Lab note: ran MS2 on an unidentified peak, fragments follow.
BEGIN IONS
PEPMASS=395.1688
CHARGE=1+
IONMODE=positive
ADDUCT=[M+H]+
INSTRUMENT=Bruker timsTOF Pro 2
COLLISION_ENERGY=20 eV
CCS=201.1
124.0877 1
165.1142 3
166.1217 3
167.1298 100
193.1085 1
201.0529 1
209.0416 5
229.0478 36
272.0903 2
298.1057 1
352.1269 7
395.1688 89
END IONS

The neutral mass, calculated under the [M+H]+ assumption, is 395.1688 - 1.0073 = 394.1615 Da.
Neutral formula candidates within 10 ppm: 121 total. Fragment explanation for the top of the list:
C17H18N10O2 +0.3 ppm, 100%
C19H21F3N4O2 -0.3 ppm, 100%
C14H27N4O7P -0.5 ppm, 100%
Candidates C19H21F3N4O2 and C17H18N10O2 share identical fragment coverage; final call C19H21F3N4O2 (-0.3 ppm, RDBE 10).
What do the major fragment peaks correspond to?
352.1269 C17H17F3N3O2+, loss of C2H5N
229.0478 C11H8F3O2+, loss of C8H14N4
209.0416 C11H7F2O2+, loss of C8H15FN4
Substructure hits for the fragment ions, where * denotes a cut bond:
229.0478 *C(=O)C1CC1c1ccc(OC(F)(F)F)cc1
The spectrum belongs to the C19H21F3N4O2 compound Cn1cc(N2CCN(C(=O)C3CC3c3ccc(OC(F)(F)F)cc3)CC2)cn1.
